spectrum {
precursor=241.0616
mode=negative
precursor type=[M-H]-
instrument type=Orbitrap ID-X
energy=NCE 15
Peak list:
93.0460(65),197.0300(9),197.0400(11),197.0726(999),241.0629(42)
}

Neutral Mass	242.0691
Formula	C13H10N2O3
Neutral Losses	CO2 (carbon dioxide) to 197.0726
Smiles	C(=O)(O)c1ccccc1C(=O)Nc1ccccn1
